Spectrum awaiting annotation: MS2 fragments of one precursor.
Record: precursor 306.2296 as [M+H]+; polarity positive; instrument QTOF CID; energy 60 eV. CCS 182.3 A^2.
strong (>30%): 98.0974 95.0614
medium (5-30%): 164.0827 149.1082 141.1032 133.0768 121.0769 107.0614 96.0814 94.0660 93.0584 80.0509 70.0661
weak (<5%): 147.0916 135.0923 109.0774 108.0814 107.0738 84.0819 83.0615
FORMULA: C16H27N5O
SMILES: Cc1n[nH]cc1C1CCN(C(=O)NC2CCN(C)CC2)CC1
